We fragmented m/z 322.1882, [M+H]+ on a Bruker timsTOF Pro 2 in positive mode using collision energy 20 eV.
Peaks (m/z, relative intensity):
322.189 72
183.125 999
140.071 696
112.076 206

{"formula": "C15H23N5O3", "smiles": "COC1CC(c2nc(C)n[nH]2)N(C(=O)CN2CCCCC2=O)C1"}
